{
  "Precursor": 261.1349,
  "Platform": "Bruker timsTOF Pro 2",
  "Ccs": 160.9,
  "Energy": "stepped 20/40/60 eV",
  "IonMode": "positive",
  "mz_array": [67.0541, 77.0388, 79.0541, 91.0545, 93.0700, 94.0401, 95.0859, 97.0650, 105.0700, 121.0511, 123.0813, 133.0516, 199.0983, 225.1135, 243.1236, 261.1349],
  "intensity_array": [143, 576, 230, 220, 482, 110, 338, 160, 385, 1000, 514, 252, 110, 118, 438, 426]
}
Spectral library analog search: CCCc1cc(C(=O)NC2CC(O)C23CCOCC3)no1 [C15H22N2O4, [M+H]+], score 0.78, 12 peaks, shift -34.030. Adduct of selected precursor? [M+H]+. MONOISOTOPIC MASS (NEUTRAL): 260.1273. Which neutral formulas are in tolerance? C13H16N4O2 (+1.1 ppm), C13H24OS2 (+2.9 ppm), C10H20ClF3N2 (+3.5 ppm); 11 CHNOPSFCl formulas within 10 ppm. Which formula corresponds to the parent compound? C13H16N4O2. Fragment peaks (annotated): 243.1236 C13H15N4O+; 133.0516 C6H5N4+; 123.0813 C8H11O+; 121.0511 C5H5N4+; 105.0700 C8H9+; 95.0859 C7H11+; 93.0700 C7H9+; 77.0388 C6H5+. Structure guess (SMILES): N#Cc1cnc(NC2CC(O)C23CCOCC3)cn1.
